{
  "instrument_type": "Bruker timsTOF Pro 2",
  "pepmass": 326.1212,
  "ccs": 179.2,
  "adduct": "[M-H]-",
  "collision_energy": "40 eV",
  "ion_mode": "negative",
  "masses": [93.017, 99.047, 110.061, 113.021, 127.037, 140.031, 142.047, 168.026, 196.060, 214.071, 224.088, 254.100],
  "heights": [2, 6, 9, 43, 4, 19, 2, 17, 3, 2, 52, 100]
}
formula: C16H19F2NO4
fragments: 254.100 C13H14F2NO2-, 224.088 C15H11FN-, 113.021 C6H3F2-
smiles: Fc1cc(CN(CCC(=O)O)C(=O)C2CCCOC2)ccc1F
